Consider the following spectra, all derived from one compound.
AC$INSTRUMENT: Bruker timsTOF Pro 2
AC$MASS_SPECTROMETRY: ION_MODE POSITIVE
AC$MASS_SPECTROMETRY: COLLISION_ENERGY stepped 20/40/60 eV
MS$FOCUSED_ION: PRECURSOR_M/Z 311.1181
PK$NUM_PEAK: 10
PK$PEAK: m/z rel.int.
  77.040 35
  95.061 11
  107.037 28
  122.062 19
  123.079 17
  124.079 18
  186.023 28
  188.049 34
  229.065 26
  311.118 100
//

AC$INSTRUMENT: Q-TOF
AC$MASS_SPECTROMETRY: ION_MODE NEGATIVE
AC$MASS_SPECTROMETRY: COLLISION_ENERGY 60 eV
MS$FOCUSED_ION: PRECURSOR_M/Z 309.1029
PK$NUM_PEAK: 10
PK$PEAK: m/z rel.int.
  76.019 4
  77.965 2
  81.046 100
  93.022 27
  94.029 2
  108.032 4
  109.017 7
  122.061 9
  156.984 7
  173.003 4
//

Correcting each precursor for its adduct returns 310.1108 from 311.1181 as [M+H]+; 310.1102 from 309.1029 as [M-H]-.
Formula: C13H18N4O3S
Fragments: from the [M+H]+ precursor, 229.065 C9H13N2O3S+, 188.049 C6H10N3O2S+, 186.023 C7H8NO3S+, 95.061 C5H7N2+
Smiles: O=S(=O)(NCCn1cc(C)cn1)c1ccc(OCC)nc1
